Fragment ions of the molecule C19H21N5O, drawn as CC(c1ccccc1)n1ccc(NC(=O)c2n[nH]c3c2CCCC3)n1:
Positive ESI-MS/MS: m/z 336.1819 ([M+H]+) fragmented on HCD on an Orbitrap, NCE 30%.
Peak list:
moz = np.array([105.070,149.071,167.082,186.077,214.109,232.120])
h = np.array([765,125,1000,24,153,591])
